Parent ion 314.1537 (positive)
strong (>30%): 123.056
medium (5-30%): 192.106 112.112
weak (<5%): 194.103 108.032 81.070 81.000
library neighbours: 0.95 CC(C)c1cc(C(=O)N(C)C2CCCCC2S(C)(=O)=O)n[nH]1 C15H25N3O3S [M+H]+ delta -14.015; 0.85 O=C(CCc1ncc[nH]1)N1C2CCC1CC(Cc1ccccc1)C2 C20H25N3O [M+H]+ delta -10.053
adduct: [M+H]+
candidate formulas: C14H23N3O3S (+1.3 ppm), C9H18F3N7O2 (-3.1 ppm), C13H28ClNO3S (-4.5 ppm), C16H24ClNO3 (+6.2 ppm), C14H26ClF2NS (+6.9 ppm); 34 CHNOPSFCl formulas within 10 ppm
formula: C14H23N3O3S
fragments: 192.106 C8H18NO2S+; 123.056 C6H7N2O+; 112.112 C7H14N+; 81.070 C6H9+
smiles: CCc1cc(C(=O)N(C)C2CCCCC2S(C)(=O)=O)[nH]n1
name: 3-ethyl-N-(2-methanesulfonylcyclohexyl)-N-methyl-1H-pyrazole-5-carboxamide
instrument: Bruker timsTOF Pro 2
collision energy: 40 eV
ccs: 170.2
